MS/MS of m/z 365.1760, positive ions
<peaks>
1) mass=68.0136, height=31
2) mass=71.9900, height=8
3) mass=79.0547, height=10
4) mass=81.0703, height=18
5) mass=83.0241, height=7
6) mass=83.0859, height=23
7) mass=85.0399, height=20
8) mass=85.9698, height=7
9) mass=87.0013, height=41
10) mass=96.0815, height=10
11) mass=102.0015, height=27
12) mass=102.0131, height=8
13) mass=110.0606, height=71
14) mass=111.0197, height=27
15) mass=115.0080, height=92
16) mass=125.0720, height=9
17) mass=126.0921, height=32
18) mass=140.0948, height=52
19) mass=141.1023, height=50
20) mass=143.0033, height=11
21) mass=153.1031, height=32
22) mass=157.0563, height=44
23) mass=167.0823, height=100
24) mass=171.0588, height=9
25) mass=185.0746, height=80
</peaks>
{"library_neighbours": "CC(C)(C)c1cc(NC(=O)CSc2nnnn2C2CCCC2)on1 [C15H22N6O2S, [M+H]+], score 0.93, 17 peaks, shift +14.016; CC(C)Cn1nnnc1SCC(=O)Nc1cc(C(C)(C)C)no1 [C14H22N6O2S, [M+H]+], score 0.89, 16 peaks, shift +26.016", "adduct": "[M+H]+", "neutral_mass": "364.1681", "formula": "C16H24N6O2S", "fragments": "185.0746 C8H13N2OS+, 167.0823 C8H11N2O2+, 141.1023 C7H13N2O+, 115.0080 C2H3N4S+, 110.0606 C6H8NO+", "name": "N-(3-tert-butyl-1,2-oxazol-5-yl)-2-[(1-cyclohexyl-1H-1,2,3,4-tetrazol-5-yl)sulfanyl]acetamide", "smiles": "CC(C)(C)c1cc(NC(=O)CSc2nnnn2C2CCCCC2)on1", "instrument": "Bruker timsTOF Pro 2", "collision_energy": "60 eV", "ccs": "197.6"}
